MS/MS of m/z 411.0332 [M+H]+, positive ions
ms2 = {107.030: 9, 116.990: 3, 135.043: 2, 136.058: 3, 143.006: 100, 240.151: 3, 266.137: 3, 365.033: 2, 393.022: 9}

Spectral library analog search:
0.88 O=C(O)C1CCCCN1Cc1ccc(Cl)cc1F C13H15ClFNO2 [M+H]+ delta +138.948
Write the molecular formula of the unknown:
C16H12ClFN4O4S
Can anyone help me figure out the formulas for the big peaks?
393.022 C16H11ClFN4O3S+; 143.006 C7H5ClF+; 107.030 C7H4F+
Candidate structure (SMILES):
c1ccc(F)c(CSc2nc3nc(O)c(CCC(=O)O)nc3c(=O)[nH]2)c1Cl
MS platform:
Bruker timsTOF Pro 2
CE:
stepped 20/40/60 eV
Collision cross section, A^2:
198.7
